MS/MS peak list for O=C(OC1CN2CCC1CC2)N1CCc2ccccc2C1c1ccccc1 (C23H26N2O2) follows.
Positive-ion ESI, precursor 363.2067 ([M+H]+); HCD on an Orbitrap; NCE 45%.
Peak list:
peak_mz;rel_int [%];Annotation
363.2069;12;C23H27N2O2+
236.1072;11;C16H14NO+
193.1013;68;C15H13+
178.0780;5;C14H10+
158.0602;4;C10H8NO+
154.0863;8;C8H12NO2+
115.0543;12;C9H7+
110.0964;100;C7H12N+
105.0335;40;
91.0543;7;C7H7+
82.0651;36;C5H8N+
81.0699;8;C6H9+
56.0495;4;C3H6N+
42.0339;2;C2H4N+
